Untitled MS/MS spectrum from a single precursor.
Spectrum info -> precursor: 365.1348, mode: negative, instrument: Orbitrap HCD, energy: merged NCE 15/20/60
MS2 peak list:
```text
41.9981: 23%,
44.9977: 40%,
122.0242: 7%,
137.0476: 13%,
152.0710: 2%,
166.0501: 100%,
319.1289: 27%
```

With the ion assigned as [M+HCOO]-, the free molecule has mass 365.1348 - 44.9982 = 320.1366.
23 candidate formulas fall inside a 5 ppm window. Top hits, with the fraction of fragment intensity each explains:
C11H21ClN6O3 +0.7 ppm, 100%
C10H21N6O4P +1.3 ppm, 100%
C16H20N2O5 -2.0 ppm, 100%
Tie-break: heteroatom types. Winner C16H20N2O5 (-2.0 ppm, RDBE 8); runner-up C11H21ClN6O3 needs more element kinds.
Fragment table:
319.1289 C16H19N2O5-, loss of formic acid from the adduct (CH2O2)
166.0501 C8H8NO3-, loss of C9H13NO4
137.0476 C7H7NO2-, loss of C10H14NO5
122.0242 C6H4NO2-, loss of C11H17NO5
41.9981 CNO-, loss of C16H21NO6; cyanate
Matched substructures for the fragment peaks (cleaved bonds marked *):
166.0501 *C(=O)NCC(C)(O)c1ccco1
122.0242 *NCC(*)(O)c1ccco1
What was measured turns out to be COc1cccc(NC(=O)NCC(C)(O)c2ccco2)c1OC, i.e. C16H20N2O5.
